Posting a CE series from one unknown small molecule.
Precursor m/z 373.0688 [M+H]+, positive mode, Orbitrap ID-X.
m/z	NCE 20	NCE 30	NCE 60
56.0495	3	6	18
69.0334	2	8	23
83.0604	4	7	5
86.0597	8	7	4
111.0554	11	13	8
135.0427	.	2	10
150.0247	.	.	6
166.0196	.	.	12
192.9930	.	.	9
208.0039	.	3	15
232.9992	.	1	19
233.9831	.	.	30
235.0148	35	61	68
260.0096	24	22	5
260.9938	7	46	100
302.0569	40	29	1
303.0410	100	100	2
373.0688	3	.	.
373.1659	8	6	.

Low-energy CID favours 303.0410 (C12H10F3N2O2S+), whereas high-energy CID favours 260.9938 (C9H4F3N2O2S+).
1. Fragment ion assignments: 303.0410 C12H10F3N2O2S+, 260.9938 C9H4F3N2O2S+, 235.0148 C8H6F3N2OS+, 232.9992 C8H4F3N2OS+, 69.0334 C4H5O+, 56.0495 C3H6N+
2. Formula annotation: C13H11F3N6O2S
3. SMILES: O=C(CCCn1cnnn1)Nc1nc2ccc(OC(F)(F)F)cc2s1
